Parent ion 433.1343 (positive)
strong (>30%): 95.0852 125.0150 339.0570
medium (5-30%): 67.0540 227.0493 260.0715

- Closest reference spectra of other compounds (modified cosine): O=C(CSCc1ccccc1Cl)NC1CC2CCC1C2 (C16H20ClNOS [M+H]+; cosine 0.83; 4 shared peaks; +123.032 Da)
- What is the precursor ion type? [M+H]+
- Give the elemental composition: C22H25ClN2O3S
- Annotate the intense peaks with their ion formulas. 339.0570 C15H16ClN2O3S+, 125.0150 C7H6Cl+, 95.0852 C7H11+
- Any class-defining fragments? 125.0150 = chlorobenzyl
- Predicted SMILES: CS(=O)(=O)N(Cc1ccccc1Cl)c1ccc(C(=O)NC2CC3CCC2C3)cc1
- Substance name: N-bicyclo[2.2.1]hept-2-yl-4-[(2-chlorobenzyl)(methylsulfonyl)amino]benzamide
- MS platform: Orbitrap ID-X
- Energy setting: NCE 45%
